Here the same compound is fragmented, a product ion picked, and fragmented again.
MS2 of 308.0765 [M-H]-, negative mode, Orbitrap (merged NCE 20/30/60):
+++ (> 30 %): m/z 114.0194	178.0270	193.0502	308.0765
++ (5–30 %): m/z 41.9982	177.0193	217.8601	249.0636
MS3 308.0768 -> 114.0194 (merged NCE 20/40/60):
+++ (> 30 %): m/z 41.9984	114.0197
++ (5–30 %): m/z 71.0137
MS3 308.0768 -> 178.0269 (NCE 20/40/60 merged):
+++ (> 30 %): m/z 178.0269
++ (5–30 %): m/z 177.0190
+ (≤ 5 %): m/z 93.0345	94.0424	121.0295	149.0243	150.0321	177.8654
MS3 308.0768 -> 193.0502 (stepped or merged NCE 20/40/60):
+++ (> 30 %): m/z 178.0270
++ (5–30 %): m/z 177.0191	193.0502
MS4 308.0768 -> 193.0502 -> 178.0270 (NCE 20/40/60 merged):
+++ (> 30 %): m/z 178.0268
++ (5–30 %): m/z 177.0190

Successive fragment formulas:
C14H14NO7- -(C5H8NO3)-> C9H6O4-
C14H14NO7- -(C4H5NO3)-> C10H9O4- -(CH3)-> C9H6O4-
- State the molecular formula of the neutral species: C14H15NO7
- Structure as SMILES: COc1c(O)c(C)cc2oc(NC(C)C(=O)O)c(O)c(=O)c12
